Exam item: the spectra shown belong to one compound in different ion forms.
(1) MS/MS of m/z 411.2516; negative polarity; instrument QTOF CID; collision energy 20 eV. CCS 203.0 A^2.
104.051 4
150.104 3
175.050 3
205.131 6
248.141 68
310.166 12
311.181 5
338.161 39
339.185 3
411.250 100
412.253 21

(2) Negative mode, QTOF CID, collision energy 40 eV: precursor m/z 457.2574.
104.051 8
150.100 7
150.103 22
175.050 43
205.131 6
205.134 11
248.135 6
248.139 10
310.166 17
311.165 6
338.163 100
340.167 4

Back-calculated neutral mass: 412.2589 from 411.2516 as [M-H]-, 412.2592 from 457.2574 as [M+HCOO]-.
FORMULA	C22H32N6O2
FRAGMENTS	from the [M+HCOO]- precursor, 338.163 C18H20N5O2-, 310.166 C17H20N5O-, 205.134 C12H17N2O-, 175.050 C9H7N2O2-, 150.103 C8H12N3-
SMILES	CCN(CC)C(=O)C(NC(=O)NCCc1nnc2n1CCCCC2)c1ccccc1
